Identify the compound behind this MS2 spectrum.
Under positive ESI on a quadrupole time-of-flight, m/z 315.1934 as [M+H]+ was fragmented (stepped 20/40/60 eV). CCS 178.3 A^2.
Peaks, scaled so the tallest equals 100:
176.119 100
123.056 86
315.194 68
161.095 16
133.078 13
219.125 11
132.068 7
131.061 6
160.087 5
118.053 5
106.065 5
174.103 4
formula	C16H22N6O
smiles	Cc1nn(C)cc1C(=O)N1CCCC1c1ccc(N(C)C)nn1
